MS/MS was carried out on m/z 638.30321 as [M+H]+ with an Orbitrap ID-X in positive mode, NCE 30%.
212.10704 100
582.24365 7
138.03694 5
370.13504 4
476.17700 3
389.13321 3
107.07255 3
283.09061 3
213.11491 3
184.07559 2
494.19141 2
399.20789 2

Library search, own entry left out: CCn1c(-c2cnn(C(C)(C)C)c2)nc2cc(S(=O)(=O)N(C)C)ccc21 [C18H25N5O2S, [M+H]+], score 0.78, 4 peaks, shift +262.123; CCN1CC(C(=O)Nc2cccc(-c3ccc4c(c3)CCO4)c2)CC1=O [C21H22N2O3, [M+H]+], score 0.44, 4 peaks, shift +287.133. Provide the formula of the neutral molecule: C38H43N3O4S. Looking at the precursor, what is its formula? C38H44N3O4S+. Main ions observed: 582.24365 C34H36N3O4S+, 212.10704 C14H14NO+. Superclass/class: Phenylpyridines. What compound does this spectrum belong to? Fiboflapon. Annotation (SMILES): CCOc1ccc(-c2ccc(Cn3c(CC(C)(C)C(=O)O)c(SC(C)(C)C)c4cc(OCc5ccc(C)cn5)ccc43)cc2)cn1.
